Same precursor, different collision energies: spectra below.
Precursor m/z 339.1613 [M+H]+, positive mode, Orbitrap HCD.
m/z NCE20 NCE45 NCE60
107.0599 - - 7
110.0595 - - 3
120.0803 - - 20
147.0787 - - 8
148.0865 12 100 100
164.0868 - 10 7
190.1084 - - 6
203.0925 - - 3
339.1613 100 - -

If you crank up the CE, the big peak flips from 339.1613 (C19H20FN4O+) to 148.0865 (C8H10N3+).
1. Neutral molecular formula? C19H19FN4O
2. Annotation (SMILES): c1c(C)nc2n[nH]c(C)c2c1C(=O)N1CCc2cc(F)cc(C)c2C1
